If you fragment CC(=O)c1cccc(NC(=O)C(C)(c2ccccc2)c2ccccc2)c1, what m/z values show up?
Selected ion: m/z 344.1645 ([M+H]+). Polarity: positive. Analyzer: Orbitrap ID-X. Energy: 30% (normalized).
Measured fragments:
dominant at m/z 146.0599 [C9H8NO+], 181.1012 [C14H13+], 224.1073 [C15H14NO+], 238.1229 [C16H16NO+], 344.1642 [C23H22NO2+].
intermediate at m/z 188.0706 [C11H10NO2+], 43.0178 [C2H3O+], 266.1178 [C17H16NO2+].
minor at m/z 209.0964 [C15H13O+], 196.1121 [C14H14N+], 103.0543 [C8H7+], 302.1544 [C21H20NO+].
